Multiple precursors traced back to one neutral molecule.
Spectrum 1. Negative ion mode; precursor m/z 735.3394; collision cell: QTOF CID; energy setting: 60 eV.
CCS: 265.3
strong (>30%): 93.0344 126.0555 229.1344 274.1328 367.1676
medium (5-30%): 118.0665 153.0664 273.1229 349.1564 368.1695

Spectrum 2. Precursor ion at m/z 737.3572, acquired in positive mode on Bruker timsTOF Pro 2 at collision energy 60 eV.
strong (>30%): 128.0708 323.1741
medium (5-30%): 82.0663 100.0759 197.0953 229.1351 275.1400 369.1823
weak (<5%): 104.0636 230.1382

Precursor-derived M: 368.1733 from 735.3394 as [2M-H]-, 368.1750 from 737.3572 as [2M+H]+.
formula	C21H24N2O4
fragments	from the [2M-H]- precursor, 367.1676 C21H23N2O4-, 229.1344 C14H17N2O-, 126.0555 C6H8NO2-, 118.0665 C8H8N-, 93.0344 C6H5O-
smiles	O=C(CN1CCCC1C(=O)O)NCc1ccc(COc2ccccc2)cc1
name	(2R)-1-[({[4-(phenoxymethyl)phenyl]methyl}carbamoyl)methyl]pyrrolidine-2-carboxylic acid
